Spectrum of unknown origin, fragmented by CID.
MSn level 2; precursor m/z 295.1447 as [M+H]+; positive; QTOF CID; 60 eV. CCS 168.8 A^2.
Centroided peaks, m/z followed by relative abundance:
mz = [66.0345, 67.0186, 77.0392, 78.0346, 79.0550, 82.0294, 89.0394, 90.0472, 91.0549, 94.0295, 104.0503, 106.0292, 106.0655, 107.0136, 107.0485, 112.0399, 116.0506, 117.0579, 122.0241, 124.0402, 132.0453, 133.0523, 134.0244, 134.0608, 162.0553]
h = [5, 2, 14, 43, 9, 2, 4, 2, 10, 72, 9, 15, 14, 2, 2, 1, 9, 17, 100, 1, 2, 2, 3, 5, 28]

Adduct [M+H]+ -> M = 295.1447 - 1.0073 = 294.1374 Da
Mass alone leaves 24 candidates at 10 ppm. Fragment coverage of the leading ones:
C15H19FN2O3 -1.9 ppm, 100%
C18H18N2O2 +2.0 ppm, 100%
C15H22N2O2S -9.4 ppm, 100%
The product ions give C18H18N2O2 and C15H19FN2O3 the same support; formula: C18H18N2O2 (+2.0 ppm, RDBE 11).
Main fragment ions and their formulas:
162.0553 C9H8NO2+, loss of C9H11N
122.0241 C6H4NO2+, loss of C12H15N
117.0579 C8H7N+, loss of C10H12NO2
106.0655 C7H8N+, loss of C11H11NO2
106.0292 C6H4NO+, loss of C12H15NO
94.0295 C5H4NO+, loss of C13H15NO
91.0549 C7H7+, loss of C11H12N2O2; benzyl/tropylium
78.0346 C5H4N+, loss of C13H15NO2
77.0392 C6H5+, loss of C12H14N2O2; phenyl
Portions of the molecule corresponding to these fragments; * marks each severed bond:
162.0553 *C(=O)c1cccn(C2CC2)c1=O
122.0241 *C(=O)c1cccn(*)c1=O
117.0579 *C1CN(*)c2ccccc21
94.0295 *c1cccn(*)c1=O
Answer: C18H18N2O2, CC1CN(C(=O)c2cccn(C3CC3)c2=O)c2ccccc21
